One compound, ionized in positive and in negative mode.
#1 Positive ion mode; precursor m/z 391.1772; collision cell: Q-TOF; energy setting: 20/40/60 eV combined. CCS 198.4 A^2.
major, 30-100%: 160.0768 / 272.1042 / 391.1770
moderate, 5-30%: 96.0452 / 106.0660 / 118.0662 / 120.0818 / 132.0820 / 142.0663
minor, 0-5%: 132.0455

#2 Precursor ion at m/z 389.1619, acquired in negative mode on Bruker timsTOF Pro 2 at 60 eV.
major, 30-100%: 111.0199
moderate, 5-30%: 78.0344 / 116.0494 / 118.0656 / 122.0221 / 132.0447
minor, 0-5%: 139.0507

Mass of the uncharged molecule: 390.1699 from 391.1772 as [M+H]+; 390.1692 from 389.1619 as [M-H]-.
Formula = C22H22N4O3
Fragments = from the [M-H]- precursor, 132.0447 C8H6NO-, 118.0656 C8H8N-, 116.0494 C8H6N-, 111.0199 C4H3N2O2-, 78.0344 C5H4N-
Smiles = C1(=O)NC(=O)NC12CC(C(=O)Nc1ccccc1CN1CCc3ccccc31)C2
